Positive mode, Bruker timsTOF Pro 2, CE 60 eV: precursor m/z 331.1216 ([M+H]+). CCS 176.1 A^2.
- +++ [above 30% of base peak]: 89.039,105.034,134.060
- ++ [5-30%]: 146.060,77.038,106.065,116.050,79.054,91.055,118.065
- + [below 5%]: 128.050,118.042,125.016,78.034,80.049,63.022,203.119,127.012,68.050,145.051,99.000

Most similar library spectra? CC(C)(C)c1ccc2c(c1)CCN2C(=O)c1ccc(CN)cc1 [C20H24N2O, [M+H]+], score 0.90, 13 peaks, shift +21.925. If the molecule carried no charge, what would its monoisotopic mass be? 330.1135. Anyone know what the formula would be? C18H19ClN2O2. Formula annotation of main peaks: 146.060 C9H8NO+; 134.060 C8H8NO+; 105.034 C7H5O+; 89.039 C7H5+; 77.038 C6H5+. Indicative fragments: 125.016 = chlorobenzyl, 105.034 = benzoyl, 91.055 = benzyl/tropylium, 77.038 = phenyl. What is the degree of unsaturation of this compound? 10. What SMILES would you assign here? NCc1ccc(C(=O)N2CCC(Oc3ccccc3Cl)C2)cc1.
